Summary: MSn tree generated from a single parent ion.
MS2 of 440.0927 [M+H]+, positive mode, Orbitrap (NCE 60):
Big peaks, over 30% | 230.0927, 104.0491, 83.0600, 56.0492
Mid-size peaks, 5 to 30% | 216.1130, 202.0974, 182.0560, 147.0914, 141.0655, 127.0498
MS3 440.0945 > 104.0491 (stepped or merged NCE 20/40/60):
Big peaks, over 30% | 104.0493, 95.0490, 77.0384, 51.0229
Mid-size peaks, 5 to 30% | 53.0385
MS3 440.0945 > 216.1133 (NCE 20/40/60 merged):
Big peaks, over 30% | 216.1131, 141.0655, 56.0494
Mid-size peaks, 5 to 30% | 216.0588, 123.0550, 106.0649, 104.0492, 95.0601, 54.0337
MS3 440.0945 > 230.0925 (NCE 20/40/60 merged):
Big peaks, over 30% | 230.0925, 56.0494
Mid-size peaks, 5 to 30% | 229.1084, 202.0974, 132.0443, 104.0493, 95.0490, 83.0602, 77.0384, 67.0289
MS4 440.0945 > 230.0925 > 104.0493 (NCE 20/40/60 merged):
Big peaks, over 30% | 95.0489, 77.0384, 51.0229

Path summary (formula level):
C21H19ClN5O2S+ -(C14H13ClN4O2S)-> C7H6N+
C21H19ClN5O2S+ -(C9H5ClN2OS)-> C12H14N3O+
formula: C21H18ClN5O2S
smiles: Cc1c(N=C2SCC(=O)N2N=Cc2ccccc2Cl)c(=O)n(-c2ccccc2)n1C
